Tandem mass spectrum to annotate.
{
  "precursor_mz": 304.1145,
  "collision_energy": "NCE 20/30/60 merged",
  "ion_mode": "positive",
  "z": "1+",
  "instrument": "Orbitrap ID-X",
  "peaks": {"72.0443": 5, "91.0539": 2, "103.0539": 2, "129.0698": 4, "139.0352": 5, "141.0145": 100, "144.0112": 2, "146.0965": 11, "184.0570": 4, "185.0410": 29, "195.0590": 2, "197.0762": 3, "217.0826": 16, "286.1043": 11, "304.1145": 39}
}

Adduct [M+H]+ -> M = 304.1145 - 1.0073 = 303.1072 Da
25 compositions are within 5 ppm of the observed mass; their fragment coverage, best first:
C17H15F2NO2 +0.5 ppm, 98%
C12H21N3O2S2 -1.0 ppm, 97%
C11H17N3O7 +1.9 ppm, 96%
C8H18FN3O8 -1.9 ppm, 88%
C14H16F3NO3 -3.3 ppm, 88%
The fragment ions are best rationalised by C17H15F2NO2 (delta +0.5 ppm, RDBE 10).
Fragment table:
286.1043 C17H14F2NO+, loss of water (H2O)
185.0410 C9H7F2O2+, loss of C8H9N
184.0570 C9H8F2NO+, loss of C8H8O
146.0965 C10H12N+, loss of C7H4F2O2
141.0145 C7H3F2O+, loss of C10H13NO
129.0698 C10H9+, loss of C7H7F2NO2
72.0443 C3H6NO+, loss of C14H10F2O
Verdict: O=C(c1c(F)cccc1F)N1CCOC(c2ccccc2)C1 (formula C17H15F2NO2).
